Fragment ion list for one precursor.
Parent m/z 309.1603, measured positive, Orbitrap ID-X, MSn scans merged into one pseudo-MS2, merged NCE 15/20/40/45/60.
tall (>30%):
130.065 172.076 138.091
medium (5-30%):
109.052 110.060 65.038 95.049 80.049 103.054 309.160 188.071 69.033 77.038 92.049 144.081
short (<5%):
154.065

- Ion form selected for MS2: [M+H]+
- Formula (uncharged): C19H20N2O2
- Structure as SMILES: CCOc1ccccc1NC(=O)CCc1cccc2[nH]ccc12
- Compound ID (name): N-(2-ETHOXYPHENYL)-3-(1H-INDOL-4-YL)PROPANAMIDE
